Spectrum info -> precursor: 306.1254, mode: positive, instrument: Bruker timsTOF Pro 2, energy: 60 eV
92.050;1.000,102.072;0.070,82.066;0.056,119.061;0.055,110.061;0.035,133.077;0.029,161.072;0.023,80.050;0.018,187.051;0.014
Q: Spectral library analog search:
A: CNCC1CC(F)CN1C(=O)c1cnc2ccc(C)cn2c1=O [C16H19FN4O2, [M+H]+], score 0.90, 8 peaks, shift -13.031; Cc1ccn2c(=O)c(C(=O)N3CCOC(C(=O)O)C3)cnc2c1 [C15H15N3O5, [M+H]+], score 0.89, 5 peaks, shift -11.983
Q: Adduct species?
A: [M+H]+
Q: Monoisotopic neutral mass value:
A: 305.1176
Q: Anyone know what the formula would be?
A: C15H16FN3O3
Q: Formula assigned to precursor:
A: C15H17FN3O3+
Q: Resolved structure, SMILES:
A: Cc1ccn2c(=O)c(C(=O)N3CC(F)CC3CO)cnc2c1
Q: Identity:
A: 3-[(2S,4S)-4-fluoro-2-(hydroxymethyl)pyrrolidine-1-carbonyl]-8-methyl-4H-pyrido[1,2-a]pyrimidin-4-one
